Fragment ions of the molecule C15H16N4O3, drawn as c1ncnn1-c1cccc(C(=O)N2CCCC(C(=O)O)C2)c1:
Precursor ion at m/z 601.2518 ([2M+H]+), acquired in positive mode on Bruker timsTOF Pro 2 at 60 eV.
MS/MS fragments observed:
>30% at m/z 301.1301 [C15H17N4O3+] 172.0512 [C9H6N3O+].
5-30% at m/z 283.1195 [C15H15N4O2+] 255.1251 [C14H15N4O+].
<5% at m/z 190.0622 145.0407 144.0568 [C8H6N3+].
Ion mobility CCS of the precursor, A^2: 230.2
